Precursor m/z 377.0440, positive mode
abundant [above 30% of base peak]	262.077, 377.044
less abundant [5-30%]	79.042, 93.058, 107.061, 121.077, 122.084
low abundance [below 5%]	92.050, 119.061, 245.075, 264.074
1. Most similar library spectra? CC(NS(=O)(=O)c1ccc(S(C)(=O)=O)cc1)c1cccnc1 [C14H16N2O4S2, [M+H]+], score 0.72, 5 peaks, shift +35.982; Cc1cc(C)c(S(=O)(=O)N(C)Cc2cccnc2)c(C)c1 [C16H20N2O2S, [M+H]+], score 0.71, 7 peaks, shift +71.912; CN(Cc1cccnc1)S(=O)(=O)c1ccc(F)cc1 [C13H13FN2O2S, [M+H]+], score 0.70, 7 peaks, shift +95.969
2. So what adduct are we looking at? [M+H]+
3. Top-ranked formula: C14H14F2N2O4S2
4. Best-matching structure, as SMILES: CN(Cc1cccnc1)S(=O)(=O)c1ccc(S(=O)(=O)C(F)F)cc1
5. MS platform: Bruker timsTOF Pro 2
6. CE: 20/40/60 eV combined
7. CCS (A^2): 183.8
